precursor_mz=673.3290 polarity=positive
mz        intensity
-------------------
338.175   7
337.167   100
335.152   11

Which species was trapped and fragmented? [2M+H]+
What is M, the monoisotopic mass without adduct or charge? 336.1605
Molecular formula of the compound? C18H25ClN2O2
Which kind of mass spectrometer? Bruker timsTOF Pro 2
Which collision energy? 40 eV
Collision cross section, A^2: 254.0
